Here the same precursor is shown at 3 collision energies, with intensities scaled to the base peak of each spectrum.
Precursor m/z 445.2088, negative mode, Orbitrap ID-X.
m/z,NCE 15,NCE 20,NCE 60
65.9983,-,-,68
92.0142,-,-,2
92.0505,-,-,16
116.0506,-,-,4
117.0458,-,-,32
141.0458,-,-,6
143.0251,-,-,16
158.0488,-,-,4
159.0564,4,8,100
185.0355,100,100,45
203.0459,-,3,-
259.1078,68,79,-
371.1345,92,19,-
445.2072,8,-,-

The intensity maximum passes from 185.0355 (C10H5N2O2-) at low energy to 159.0564 (C9H7N2O-) at high energy.
{"adduct": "[M-H]-", "fragments": "371.1345 C18H19N4O5-, 259.1078 C14H15N2O3-, 185.0355 C10H5N2O2-, 159.0564 C9H7N2O-, 117.0458 C7H5N2-, 92.0505 C6H6N-, 65.9983 C3NO-", "formula": "C22H30N4O6", "class": "Phenylcarbamic acid esters", "smiles": "CC(C)(C)OC(=O)Nc1ccc(-c2cc(C(=O)NCCCCCCC(=O)NO)no2)cc1"}
